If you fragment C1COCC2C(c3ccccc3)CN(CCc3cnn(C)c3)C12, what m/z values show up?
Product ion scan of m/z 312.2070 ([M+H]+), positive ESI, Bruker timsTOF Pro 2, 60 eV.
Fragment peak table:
67.042 77
68.050 64
80.049 51
81.045 25
81.057 22
82.066 126
83.061 87
91.055 174
92.051 21
94.053 32
109.077 999
115.055 63
116.062 42
128.063 43
129.070 31
